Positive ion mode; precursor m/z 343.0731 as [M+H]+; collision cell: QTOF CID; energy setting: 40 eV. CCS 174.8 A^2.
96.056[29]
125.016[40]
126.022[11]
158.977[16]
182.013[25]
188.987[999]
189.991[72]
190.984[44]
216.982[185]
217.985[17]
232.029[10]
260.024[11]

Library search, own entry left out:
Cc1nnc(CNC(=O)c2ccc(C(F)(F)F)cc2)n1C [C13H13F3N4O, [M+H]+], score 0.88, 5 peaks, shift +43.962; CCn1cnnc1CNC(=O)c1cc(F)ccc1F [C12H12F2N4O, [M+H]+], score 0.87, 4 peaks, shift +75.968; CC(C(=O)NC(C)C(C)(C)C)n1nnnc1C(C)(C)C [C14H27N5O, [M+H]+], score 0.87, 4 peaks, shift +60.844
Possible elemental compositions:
C14H16Cl2N4O2 (+2.3 ppm), C13H16ClN4O3P (+2.8 ppm), C12H20ClO7P (+6.7 ppm), C12H17F3N2O2S2 (-7.4 ppm), C11H16ClFN2O7 (+8.2 ppm); 118 CHNOPSFCl formulas within 10 ppm
Empirical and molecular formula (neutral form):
C14H16Cl2N4O2
Major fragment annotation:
216.982 C9H7Cl2O2+, 188.987 C8H7Cl2O+, 125.016 C7H6Cl+
Identify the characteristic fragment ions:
125.016 = chlorobenzyl
Annotation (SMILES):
COC(=O)C(c1ccc(Cl)c(Cl)c1)N(C)Cc1ncnn1C
